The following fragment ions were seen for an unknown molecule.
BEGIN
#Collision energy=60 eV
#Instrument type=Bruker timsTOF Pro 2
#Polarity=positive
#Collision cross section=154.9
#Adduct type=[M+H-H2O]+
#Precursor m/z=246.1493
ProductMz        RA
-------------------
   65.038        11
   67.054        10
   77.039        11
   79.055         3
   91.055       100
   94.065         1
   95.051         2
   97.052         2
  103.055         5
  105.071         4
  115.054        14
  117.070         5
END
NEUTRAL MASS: 263.1521
PRECURSOR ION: C15H20NO2+
FRAGMENTS: 117.070 C9H9+, 115.054 C9H7+, 105.071 C8H9+, 103.055 C8H7+, 91.055 C7H7+, 77.039 C6H5+, 67.054 C5H7+, 65.038 C5H5+
DIAGNOSTIC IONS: 91.055 = benzyl/tropylium, 77.039 = phenyl
FORMULA: C15H21NO3
RDBE: 6
GROUPS: amide; alcohol; benzene ring
SMILES: CC1(O)CC(C(=O)NC(CO)Cc2ccccc2)C1
